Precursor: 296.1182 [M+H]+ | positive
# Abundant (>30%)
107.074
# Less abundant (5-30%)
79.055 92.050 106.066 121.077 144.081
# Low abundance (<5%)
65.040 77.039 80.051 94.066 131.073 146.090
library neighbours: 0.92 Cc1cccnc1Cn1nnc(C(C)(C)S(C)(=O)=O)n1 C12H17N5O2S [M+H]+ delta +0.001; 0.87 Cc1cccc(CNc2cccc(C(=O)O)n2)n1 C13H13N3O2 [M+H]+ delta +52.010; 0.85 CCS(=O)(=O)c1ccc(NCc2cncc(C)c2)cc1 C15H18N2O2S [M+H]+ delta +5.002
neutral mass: 295.1103
formula: C12H17N5O2S
precursor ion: C12H18N5O2S+
fragments: 107.074 C7H9N+, 106.066 C7H8N+, 92.050 C6H6N+
smiles: n1ccc(C)cc1Cn1nnc(C(C)(C)S(C)(=O)=O)n1
name: 2-{[5-(2-methanesulfonylpropan-2-yl)-2H-1,2,3,4-tetrazol-2-yl]methyl}-4-methylpyridine
instrument: Bruker timsTOF Pro 2
collision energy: 60 eV
ccs: 162.6
